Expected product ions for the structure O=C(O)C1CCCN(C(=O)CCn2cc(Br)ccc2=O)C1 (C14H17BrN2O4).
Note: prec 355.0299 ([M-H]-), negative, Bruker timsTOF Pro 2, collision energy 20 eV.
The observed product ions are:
138.092 6 C8H12NO-
171.940 100 C5H3BrNO-
182.082 91 C9H12NO3-
355.028 4 C14H16BrN2O4-
